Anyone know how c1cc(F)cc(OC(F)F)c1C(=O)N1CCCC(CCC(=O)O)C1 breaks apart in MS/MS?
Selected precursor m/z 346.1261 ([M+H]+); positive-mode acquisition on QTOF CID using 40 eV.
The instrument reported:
189.0163 100
139.0193 44
188.1088 18
95.0858 14
97.0650 12
141.0151 12
81.0701 10
123.0807 8
141.0916 6
168.1024 3
113.0200 3
326.1208 3
CCS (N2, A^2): 169.5
